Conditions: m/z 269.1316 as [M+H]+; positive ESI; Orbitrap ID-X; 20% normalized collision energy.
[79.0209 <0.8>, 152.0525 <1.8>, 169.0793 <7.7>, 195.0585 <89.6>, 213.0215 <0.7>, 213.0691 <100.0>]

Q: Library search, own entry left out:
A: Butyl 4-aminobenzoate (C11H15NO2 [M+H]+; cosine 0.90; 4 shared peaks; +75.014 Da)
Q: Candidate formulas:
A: C13H20N2O2S (-0.8 ppm), C11H14F2N6 (-1.8 ppm), C8H21ClN6S (+2.4 ppm), C10H18F2N2O4 (+3.2 ppm); 9 CHNOPSFCl formulas within 5 ppm
Q: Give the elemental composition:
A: C13H20N2O2S
Q: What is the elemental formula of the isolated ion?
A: C13H21N2O2S+
Q: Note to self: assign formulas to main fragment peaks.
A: 213.0691 C9H13N2O2S+, 195.0585 C9H11N2OS+, 169.0793 C8H13N2S+
Q: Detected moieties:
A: carbamate, piperidine, thiazole
Q: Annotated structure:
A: CC(C)(C)OC(=O)N1CCC(c2nccs2)CC1
